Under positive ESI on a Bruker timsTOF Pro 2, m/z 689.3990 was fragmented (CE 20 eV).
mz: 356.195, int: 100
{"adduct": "[2M+Na]+", "formula": "C18H27N3O3", "precursor_ion": "C36H54N6NaO6+"}
